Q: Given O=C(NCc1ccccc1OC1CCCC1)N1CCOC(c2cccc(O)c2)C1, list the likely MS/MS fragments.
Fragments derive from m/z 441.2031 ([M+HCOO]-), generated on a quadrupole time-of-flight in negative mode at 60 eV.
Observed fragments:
106.042 / 12 "C7H6O-"; 121.029 / 100 "C7H5O2-"; 132.045 / 5 "C8H6NO-"; 133.052 / 16; 135.044 / 12 "C8H7O2-"; 146.060 / 5 "C9H8NO-"; 148.077 / 56 "C9H10NO-"; 178.087 / 28 "C10H12NO2-"
